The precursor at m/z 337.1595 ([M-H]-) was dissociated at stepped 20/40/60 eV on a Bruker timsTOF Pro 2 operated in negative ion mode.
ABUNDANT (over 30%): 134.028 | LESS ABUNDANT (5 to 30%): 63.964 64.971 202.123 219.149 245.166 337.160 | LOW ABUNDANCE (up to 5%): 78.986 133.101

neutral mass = 338.1664
formula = C17H26N2O3S
precursor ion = C17H25N2O3S-
groups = sulfone, urea, benzene ring
smiles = CC(NC(=O)N1CCS(=O)(=O)CC1)c1ccc(C(C)(C)C)cc1
